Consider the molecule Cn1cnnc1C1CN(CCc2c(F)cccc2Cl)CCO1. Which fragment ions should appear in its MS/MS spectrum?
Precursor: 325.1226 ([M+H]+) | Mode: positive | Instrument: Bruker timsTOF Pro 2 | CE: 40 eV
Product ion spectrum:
242.075 (23) = C12H14ClFNO+; 228.059 (18) = C11H12ClFNO+; 157.022 (100) = C8H7ClF+; 137.016 (9) = C8H6Cl+; 121.045 (9) = C8H6F+;
110.071 (9) = C5H8N3+; 84.056 (8) = C3H6N3+
CCS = 164.4
